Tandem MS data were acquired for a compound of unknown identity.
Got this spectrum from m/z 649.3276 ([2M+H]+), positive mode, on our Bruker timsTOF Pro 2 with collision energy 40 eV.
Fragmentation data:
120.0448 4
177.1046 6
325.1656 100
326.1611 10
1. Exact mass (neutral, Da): 324.1586
2. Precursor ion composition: C36H41N8O4+
3. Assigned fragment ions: 325.1656 C18H21N4O2+, 120.0448 C7H6NO+
4. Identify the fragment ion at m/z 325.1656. C18H21N4O2+
5. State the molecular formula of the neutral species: C18H20N4O2
6. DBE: 11
7. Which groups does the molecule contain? amide; lactam; pyridine
8. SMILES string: Cc1cncc(C(=O)NCC2CC(=O)N(C)C2c2cccnc2)c1
